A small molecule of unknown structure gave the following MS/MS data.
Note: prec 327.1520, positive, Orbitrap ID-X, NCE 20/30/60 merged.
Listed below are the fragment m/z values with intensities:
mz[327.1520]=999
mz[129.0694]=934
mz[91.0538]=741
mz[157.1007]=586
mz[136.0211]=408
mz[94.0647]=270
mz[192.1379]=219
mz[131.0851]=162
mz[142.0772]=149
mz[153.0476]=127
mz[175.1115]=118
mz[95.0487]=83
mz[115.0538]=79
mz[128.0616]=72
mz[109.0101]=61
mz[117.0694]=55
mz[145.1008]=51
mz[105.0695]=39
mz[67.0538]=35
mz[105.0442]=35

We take [M+H]+, so the intact neutral weighs 327.1520 - 1.0073 = 326.1447 Da.
How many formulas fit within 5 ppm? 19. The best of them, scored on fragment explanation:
C9H20F2N8OS -0.5 ppm, 78%
C16H20F2N2O3 +1.6 ppm, 86%
C19H22N2OS -1.7 ppm, 100%
C12H19FN8S +3.0 ppm, 90%
For C19H22N2OS, m/z 175.1115 corresponds to C12H15O+; C12H19FN8S offers no such fragment.
Assigned: C19H22N2OS; ppm error -1.7; rings + double bonds 10.
Taking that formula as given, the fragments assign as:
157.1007 C12H13+, loss of C7H10N2OS
136.0211 C7H6NS+, loss of C12H17NO
129.0694 C10H9+, loss of C9H14N2OS
94.0647 C6H8N+, loss of C13H15NOS
91.0538 C7H7+, loss of C12H16N2OS
Fragment-to-structure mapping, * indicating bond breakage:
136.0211 *C(=S)Nc1ccccc1
94.0647 *Nc1ccccc1
Structure: c1ccccc1C1(CNC(=S)Nc2ccccc2)CCOCC1 (C19H22N2OS).
